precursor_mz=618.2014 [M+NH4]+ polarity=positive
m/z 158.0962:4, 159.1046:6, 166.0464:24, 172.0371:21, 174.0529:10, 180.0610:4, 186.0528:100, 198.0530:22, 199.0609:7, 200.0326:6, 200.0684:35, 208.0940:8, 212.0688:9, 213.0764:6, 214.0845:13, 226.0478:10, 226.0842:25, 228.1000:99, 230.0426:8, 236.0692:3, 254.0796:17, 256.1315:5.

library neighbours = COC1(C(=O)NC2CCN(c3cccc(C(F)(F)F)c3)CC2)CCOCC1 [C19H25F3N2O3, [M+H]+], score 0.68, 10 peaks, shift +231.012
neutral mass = 600.1671
formula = C26H25F9N2O4
fragments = 228.1000 C12H13F3N+; 226.0842 C12H11F3N+; 200.0684 C10H9F3N+; 198.0530 C10H7F3N+; 186.0528 C9H7F3N+; 174.0529 C8H7F3N+; 172.0371 C8H5F3N+; 166.0464 C9H6F2N+
class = Organoheterocyclic compounds > Quinolines and derivatives > Hydroquinolines
groups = methoxy, carbamate, benzene ring, trifluoromethyl
smiles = CCOC(=O)N1c2ccc(C(F)(F)F)cc2C(N(Cc2cc(C(F)(F)F)cc(C(F)(F)F)c2)C(=O)OC)CC1CC
name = Torcetrapib
instrument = Orbitrap ID-X
collision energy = 60% (normalized)
